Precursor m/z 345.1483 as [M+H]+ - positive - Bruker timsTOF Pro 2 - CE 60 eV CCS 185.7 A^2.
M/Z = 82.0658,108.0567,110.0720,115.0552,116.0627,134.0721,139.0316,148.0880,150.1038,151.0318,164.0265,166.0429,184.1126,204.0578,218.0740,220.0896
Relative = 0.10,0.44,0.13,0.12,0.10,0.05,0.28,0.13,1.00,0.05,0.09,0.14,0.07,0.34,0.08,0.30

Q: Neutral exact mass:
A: 344.1404
Q: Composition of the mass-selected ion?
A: C18H22ClN4O+
Q: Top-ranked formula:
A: C18H21ClN4O
Q: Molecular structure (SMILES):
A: Cn1cc(N2CCCC(N3CCc4ccc(Cl)cc4C3)C2=O)cn1
